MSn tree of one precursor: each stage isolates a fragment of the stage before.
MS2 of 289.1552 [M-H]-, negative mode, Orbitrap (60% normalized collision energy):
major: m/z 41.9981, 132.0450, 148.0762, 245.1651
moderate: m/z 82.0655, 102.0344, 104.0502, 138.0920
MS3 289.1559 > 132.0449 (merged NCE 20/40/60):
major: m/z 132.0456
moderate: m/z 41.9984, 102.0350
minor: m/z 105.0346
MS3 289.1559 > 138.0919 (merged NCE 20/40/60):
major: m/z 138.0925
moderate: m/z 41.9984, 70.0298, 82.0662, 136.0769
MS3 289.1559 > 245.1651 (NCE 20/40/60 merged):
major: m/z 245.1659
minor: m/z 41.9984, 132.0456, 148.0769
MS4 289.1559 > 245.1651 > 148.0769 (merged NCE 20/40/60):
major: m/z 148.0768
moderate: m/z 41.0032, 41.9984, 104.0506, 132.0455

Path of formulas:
C16H21N2O3- -(C8H15NO2)-> C8H6NO-
C16H21N2O3- -(C8H9NO2)-> C8H12NO-
C16H21N2O3- -(CO2)-> C15H21N2O- -(C6H11N)-> C9H10NO-
formula	C16H22N2O3
smiles	O=C(O)c1ccccc1CNC(=O)CCC1CCCNC1
